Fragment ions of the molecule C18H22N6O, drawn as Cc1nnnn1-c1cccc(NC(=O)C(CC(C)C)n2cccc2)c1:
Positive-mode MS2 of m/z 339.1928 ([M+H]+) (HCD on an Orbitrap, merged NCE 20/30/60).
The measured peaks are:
[80.0491] 1.000
[136.1119] 0.760
[94.0648] 0.454
[339.1928] 0.336
[240.1131] 0.163
[296.1760] 0.119
[148.0866] 0.101
[146.0709] 0.079
